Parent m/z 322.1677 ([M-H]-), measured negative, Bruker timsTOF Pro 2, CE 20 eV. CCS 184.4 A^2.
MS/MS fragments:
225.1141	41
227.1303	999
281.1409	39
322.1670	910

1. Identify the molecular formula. C18H21N5O
2. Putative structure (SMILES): Cc1nocc1CN1CCCC(c2n[nH]c(-c3ccccc3)n2)C1
